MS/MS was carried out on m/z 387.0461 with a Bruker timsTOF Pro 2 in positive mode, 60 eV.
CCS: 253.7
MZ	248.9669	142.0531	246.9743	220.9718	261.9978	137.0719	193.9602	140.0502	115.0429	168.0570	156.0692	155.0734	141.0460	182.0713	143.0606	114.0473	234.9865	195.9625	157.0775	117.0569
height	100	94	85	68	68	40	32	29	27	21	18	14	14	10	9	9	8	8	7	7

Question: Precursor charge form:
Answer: [M+H]+
Question: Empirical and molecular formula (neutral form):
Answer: C17H15BrN4O2
Question: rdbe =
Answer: 12
Question: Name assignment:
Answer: 4-(4-bromo-1H-pyrazol-1-yl)-N-(6-methoxypyridin-3-yl)-N-methylbenzamide
Question: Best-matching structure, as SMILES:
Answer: COc1ccc(N(C)C(=O)c2ccc(-n3cc(Br)cn3)cc2)cn1
